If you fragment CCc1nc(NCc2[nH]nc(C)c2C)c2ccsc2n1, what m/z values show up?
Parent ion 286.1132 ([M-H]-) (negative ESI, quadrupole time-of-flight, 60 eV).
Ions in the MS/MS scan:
178.045, 85; 163.021, 22; 121.995, 100; 96.999, 13; 95.992, 43; 89.016, 56
Collision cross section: 172.5
